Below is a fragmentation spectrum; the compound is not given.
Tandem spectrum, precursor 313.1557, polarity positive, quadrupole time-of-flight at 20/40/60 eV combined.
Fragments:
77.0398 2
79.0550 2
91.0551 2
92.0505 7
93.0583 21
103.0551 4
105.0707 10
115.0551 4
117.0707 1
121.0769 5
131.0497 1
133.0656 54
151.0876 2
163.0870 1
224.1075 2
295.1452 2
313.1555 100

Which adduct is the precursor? [M+H]+
Q: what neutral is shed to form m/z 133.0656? C9H12N2O2
Deduce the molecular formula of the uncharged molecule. C18H20N2O3
Count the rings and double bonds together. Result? 10
Which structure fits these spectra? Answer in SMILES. O=C(C1OCCc2ccccc21)N(CCO)Cc1cccnc1
